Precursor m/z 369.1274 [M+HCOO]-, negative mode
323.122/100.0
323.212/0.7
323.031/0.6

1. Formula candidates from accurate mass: C17H22FO3P (+0.4 ppm), C11H16N8O4 (-0.8 ppm), C19H20N2OS (-1.3 ppm), C7H20F3N6O3P (+1.7 ppm); 24 CHNOPSFCl formulas within 5 ppm
2. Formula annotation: C19H20N2OS
3. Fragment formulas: 323.122 C19H19N2OS-
4. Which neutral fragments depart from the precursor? CH2O2 (formic acid from the adduct) to 323.122
5. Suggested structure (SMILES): O=C(NCC1(c2ccsc2)CCCC1)c1cc2ccccc2[nH]1
6. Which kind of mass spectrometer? Orbitrap ID-X
7. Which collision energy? NCE 15%
